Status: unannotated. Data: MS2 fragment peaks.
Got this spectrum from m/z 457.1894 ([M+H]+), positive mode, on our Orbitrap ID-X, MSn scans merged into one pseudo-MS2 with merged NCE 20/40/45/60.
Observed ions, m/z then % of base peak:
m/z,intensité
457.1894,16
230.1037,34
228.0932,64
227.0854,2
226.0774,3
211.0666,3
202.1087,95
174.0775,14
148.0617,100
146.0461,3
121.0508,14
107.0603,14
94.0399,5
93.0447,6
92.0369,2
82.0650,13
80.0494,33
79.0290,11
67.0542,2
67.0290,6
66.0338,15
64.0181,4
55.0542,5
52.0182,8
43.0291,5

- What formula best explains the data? C24H21FN8O
- Inferred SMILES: c1(F)cccc(-c2nc3ccc(NC(=O)C4CCN(c5ccc6nncn6n5)CC4)cc3[nH]2)c1
